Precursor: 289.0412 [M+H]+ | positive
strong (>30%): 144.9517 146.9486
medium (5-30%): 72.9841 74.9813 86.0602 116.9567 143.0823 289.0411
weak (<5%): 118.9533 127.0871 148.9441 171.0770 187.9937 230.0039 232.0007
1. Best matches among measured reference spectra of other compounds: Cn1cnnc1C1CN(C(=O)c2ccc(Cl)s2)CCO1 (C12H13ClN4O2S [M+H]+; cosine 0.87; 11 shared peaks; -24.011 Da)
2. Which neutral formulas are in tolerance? C11H10ClF5O (-0.4 ppm), C11H13ClN2O3S (+1.3 ppm), C9H12ClF3N2OS (+9.8 ppm); 59 CHNOPSFCl formulas within 10 ppm
3. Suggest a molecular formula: C11H13ClN2O3S
4. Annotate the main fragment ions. 144.9517 C5H2ClOS+; 143.0823 C6H11N2O2+; 86.0602 C4H8NO+
5. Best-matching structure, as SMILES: CNC(=O)C1CN(C(=O)c2ccc(Cl)s2)CCO1
6. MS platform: Bruker timsTOF Pro 2
7. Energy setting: 20/40/60 eV combined
8. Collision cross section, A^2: 157.4
